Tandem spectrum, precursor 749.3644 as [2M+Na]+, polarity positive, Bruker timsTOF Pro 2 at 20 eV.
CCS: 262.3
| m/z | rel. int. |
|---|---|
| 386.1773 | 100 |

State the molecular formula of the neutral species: C18H23F2N5O.
